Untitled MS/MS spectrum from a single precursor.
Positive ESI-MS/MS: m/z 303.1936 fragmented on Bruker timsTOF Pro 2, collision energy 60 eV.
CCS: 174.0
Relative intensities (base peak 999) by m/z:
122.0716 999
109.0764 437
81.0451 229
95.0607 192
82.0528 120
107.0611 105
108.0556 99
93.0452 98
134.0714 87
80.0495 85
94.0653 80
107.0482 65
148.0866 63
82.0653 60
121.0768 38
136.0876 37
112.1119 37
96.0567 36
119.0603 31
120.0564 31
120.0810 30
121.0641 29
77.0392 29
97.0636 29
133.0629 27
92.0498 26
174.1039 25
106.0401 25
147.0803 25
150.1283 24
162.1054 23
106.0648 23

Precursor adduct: [M+H]+
Which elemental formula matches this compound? C15H22N6O
Which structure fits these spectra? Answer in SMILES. Cc1c(C(=O)N2CC(C)(C)CC2C)nnn1-c1ccn(C)n1
Which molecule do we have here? 5-methyl-1-(1-methyl-1H-pyrazol-3-yl)-4-(2,4,4-trimethylpyrrolidine-1-carbonyl)-1H-1,2,3-triazole
